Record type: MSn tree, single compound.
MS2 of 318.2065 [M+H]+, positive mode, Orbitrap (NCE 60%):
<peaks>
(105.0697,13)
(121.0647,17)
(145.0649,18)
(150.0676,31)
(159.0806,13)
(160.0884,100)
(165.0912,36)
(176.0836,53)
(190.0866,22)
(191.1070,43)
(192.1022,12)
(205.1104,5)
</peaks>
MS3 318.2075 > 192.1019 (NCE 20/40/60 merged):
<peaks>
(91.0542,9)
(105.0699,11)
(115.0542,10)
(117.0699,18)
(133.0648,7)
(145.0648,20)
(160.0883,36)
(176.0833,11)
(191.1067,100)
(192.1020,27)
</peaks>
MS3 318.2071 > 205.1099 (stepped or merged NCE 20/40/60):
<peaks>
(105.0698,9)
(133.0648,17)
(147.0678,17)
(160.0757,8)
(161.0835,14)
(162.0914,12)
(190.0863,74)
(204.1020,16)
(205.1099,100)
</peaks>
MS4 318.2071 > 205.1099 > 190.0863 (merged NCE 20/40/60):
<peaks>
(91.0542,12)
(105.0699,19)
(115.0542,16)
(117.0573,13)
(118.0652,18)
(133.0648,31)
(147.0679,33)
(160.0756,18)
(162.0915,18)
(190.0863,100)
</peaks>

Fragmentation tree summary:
C19H28NO3+ -(C8H14O)-> C11H14NO2+
C19H28NO3+ -(C7H13O)-> C12H15NO2+ -(CH3)-> C11H12NO2+
Question: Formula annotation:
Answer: C19H27NO3
Question: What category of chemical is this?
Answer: Organoheterocyclic compounds / Tetrahydroisoquinolines
Question: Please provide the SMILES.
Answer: COc1cc2c(cc1OC)C1CC(=O)C(CC(C)C)CN1CC2
Question: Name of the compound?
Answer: Tetrabenazine
